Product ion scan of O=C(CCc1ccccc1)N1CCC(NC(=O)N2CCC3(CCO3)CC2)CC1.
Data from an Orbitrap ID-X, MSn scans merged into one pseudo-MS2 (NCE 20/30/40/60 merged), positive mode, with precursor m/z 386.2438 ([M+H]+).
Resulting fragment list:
- big peaks (> 30 %): 128.107 [C7H14NO+], 127.086 [C6H11N2O+], 259.144 [C15H19N2O2+], 105.070 [C8H9+], 91.054 [C7H7+], 84.081 [C5H10N+]
- mid-size peaks (5–30 %): 154.086 [C8H12NO2+], 93.070 [C7H9+], 95.049 [C6H7O+], 215.154 [C14H19N2+], 56.049 [C3H6N+], 136.076 [C8H10NO+]
